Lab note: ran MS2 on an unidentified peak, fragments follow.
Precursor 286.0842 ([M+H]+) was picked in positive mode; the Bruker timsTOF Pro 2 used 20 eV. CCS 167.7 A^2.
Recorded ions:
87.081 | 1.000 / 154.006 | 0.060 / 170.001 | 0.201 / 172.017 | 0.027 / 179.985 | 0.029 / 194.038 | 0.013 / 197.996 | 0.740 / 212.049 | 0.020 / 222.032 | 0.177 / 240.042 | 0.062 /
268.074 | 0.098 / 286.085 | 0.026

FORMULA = C13H16ClNO4
SMILES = CCOC(CC)C(=O)Nc1ccc(Cl)c(C(=O)O)c1
NAME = 2-chloro-5-(2-ethoxybutanamido)benzoic acid
